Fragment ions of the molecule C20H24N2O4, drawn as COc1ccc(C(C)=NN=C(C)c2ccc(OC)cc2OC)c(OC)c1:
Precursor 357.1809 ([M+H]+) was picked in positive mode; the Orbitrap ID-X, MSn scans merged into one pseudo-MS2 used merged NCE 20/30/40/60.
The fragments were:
79.018 14
95.049 12 = C6H7O+
107.013 16
122.036 18 = C7H6O2+
148.039 9
163.063 14 = C9H9NO2+
178.086 100 = C10H12NO2+
357.180 22 = C20H25N2O4+
